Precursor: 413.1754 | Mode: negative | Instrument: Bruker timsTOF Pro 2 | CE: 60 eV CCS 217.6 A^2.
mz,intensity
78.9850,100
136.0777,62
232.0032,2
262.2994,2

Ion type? [M+HCOO]-
Based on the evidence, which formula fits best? C18H28N2O4S
Fragment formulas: 136.0777 C8H10NO-, 78.9850 CH3O2S-
Connectivity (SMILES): Cc1ccc(CNC(=O)NC2CCC(C)S(=O)(=O)C2)c(OC(C)C)c1
